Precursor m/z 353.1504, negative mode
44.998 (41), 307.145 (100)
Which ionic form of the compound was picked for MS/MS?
[M+HCOO]-
Neutral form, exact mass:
308.1525
Q: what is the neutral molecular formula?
C19H20N2O2
Annotate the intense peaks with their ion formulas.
307.145 C19H19N2O2-
Equivalents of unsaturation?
11
Which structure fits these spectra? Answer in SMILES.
c1cc2c(CCC(=O)Nc3cc(C)ccc3OC)cccc2[nH]1
Name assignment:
3-(1H-INDOL-4-YL)-N-(2-METHOXY-5-METHYLPHENYL)PROPANAMIDE
Instrument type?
Orbitrap ID-X
Energy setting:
NCE 15%
